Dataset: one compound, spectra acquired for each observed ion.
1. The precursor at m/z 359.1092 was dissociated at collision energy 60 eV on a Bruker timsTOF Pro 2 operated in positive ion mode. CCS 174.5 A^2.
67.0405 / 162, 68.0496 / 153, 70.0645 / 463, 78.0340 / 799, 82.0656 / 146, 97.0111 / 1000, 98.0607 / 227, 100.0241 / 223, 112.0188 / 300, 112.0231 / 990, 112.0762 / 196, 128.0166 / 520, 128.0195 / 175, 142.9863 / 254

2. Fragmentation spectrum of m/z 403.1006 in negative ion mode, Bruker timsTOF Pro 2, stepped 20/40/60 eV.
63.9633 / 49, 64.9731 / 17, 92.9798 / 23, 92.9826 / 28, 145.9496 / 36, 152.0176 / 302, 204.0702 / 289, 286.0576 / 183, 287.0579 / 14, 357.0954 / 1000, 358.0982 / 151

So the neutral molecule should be 358.1019 from 359.1092 as [M+H]+, 358.1024 from 403.1006 as [M+HCOO]-.
Q: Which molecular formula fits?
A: C15H22N2O4S2
Q: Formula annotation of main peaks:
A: from the [M+H]+ precursor, 128.0166 C5H6NOS+, 112.0231 C5H6NS+, 97.0111 C5H5S+, 78.0340 C5H4N+, 70.0645 C4H8N+
Q: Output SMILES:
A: CC(=O)NCc1ccc(S(=O)(=O)N(CC2CCOC2)C2CC2)s1
Q: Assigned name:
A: N-[(5-{cyclopropyl[(oxolan-3-yl)methyl]sulfamoyl}thiophen-2-yl)methyl]acetamide
